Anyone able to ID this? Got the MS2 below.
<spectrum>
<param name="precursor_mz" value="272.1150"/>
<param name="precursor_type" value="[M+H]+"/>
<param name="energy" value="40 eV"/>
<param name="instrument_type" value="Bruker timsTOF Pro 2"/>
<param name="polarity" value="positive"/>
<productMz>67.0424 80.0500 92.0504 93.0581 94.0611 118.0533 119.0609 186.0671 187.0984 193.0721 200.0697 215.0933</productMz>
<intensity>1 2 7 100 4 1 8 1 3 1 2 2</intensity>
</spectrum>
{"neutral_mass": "271.1069", "precursor_ion": "C13H14N5O2+", "fragments": "93.0581 C6H7N+, 92.0504 C6H6N+", "formula": "C13H13N5O2", "rdbe": "10", "groups": "pyridine; imidazole; pyrimidine", "smiles": "Cn1c(=O)c2c(ncn2Cc2ccncc2)n(C)c1=O"}
